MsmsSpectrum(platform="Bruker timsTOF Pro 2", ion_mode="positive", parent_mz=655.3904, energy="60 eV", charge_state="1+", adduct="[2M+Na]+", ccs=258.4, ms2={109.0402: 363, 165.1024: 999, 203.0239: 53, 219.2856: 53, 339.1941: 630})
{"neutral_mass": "316.2012", "formula": "C16H24N6O", "groups": "amide, pyrrolidine, pyrazole", "smiles": "CCCCn1cc(C(=O)N2CCCC2c2n[nH]c(C)n2)c(C)n1", "name": "3-[(2S)-1-(1-butyl-3-methyl-1H-pyrazole-4-carbonyl)pyrrolidin-2-yl]-5-methyl-1H-1,2,4-triazole"}
